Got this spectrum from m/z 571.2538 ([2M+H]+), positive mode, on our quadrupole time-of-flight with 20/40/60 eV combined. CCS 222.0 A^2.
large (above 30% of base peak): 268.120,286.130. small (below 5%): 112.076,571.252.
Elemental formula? C14H15N5O2
Top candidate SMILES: O=C1CCCC(CNC(=O)c2nnc3ccccc3n2)N1
